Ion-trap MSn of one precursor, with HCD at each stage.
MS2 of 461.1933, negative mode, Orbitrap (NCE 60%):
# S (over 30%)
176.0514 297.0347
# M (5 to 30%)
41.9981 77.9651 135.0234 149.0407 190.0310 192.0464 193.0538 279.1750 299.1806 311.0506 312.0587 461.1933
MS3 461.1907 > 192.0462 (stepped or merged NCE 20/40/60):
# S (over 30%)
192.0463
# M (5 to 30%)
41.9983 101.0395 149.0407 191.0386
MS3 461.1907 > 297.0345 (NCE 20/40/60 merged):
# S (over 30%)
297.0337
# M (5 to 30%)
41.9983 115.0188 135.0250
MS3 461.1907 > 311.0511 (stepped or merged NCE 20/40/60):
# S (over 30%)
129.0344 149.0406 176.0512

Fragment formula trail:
C24H30FN2O4S- -(C14H23NO2S)-> C10H7FNO2-
Adduct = [M-H]-
Formula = C24H31FN2O4S
Smiles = O=C(NS(=O)(=O)N1CCC1)c1cc(C2CC2)c(OCC23CC4CC(CC(C4)C2)C3)cc1F
